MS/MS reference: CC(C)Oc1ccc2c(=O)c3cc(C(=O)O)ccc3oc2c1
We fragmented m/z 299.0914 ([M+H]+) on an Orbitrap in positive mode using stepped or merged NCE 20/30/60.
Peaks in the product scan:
128.062;4.1
129.070;5.8
139.054;7.8
155.049;2.6
157.065;4.1
183.044;2.0
185.060;12.8
211.039;7.3
213.055;48.2
239.034;6.3
257.045;100.0
299.092;18.2
